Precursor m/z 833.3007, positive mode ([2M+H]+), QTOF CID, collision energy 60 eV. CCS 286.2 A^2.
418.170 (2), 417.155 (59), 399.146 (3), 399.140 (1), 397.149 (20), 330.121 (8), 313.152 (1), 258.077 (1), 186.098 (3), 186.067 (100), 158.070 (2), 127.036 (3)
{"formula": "C21H19F3N4O2", "fragments": "127.036 C7H5F2+", "name": "4-[4-(1-methyl-1H-1,2,4-triazol-3-yl)benzoyl]-2-[4-(trifluoromethyl)phenyl]morpholine", "smiles": "Cn1cnc(-c2ccc(C(=O)N3CCOC(c4ccc(C(F)(F)F)cc4)C3)cc2)n1"}
